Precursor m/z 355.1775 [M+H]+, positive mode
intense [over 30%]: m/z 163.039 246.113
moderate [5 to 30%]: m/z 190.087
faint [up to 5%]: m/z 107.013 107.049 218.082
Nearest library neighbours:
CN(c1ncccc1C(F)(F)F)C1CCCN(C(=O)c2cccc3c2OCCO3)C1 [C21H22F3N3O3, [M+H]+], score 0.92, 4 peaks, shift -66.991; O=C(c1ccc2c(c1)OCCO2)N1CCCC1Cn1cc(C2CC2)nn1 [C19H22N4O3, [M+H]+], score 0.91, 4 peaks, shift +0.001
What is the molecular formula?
C19H22N4O3
Calculated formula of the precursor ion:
C19H23N4O3+
Number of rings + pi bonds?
11
Q: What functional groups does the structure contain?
amide; benzene ring; pyrrolidine
What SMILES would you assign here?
O=C(c1cccc2c1OCCO2)N1CCCC1Cn1cc(C2CC2)nn1
Instrument:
Bruker timsTOF Pro 2
Energy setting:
40 eV
Collision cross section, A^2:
179.9
